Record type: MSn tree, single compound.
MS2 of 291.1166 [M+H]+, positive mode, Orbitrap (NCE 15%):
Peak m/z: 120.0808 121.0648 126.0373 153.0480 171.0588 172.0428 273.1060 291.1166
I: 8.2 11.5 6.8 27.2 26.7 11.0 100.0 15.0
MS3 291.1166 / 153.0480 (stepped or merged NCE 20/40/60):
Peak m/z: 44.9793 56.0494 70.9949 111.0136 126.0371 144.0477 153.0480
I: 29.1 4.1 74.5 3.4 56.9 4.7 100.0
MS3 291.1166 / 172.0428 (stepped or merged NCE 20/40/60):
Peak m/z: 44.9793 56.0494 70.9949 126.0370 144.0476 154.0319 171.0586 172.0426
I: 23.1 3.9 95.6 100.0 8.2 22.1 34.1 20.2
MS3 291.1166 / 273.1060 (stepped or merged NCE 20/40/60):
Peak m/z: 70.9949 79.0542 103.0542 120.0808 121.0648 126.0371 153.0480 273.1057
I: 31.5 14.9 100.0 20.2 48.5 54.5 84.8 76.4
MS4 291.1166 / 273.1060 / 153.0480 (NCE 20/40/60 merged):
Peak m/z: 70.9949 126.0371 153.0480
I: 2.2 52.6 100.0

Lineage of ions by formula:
C15H19N2O2S+, minus C8H10O2 gives C7H9N2S+
C15H19N2O2S+, minus H2O gives C15H17N2OS+, minus C8H8O gives C7H9N2S+
1. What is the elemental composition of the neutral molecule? C15H18N2O2S
2. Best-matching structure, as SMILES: CCc1nc(CC(=O)NC(CO)c2ccccc2)cs1
